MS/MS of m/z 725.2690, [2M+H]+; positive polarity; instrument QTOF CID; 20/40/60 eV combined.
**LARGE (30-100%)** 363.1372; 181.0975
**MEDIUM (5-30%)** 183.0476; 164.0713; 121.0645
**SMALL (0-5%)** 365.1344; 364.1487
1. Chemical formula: C18H22N2O4S
2. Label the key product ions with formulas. 363.1372 C18H23N2O4S+, 181.0975 C9H13N2O2+, 164.0713 C9H10NO2+
3. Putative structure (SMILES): CC(NC(=O)c1coc(C2CCCC2)n1)c1ccc(S(C)(=O)=O)cc1
4. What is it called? 2-cyclopentyl-N-[1-(4-methanesulfonylphenyl)ethyl]-1,3-oxazole-4-carboxamide
